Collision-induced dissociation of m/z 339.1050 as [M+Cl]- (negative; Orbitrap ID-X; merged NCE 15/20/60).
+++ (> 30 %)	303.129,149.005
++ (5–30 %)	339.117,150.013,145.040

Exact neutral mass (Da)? 304.1358. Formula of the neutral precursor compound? C15H20N4OS. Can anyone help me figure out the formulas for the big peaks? 303.129 C15H19N4OS-; 150.013 C6H4N3S-; 149.005 C6H3N3S-. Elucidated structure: c1cc2sc(NC3CCN(C4CCOCC4)C3)nc2cn1.
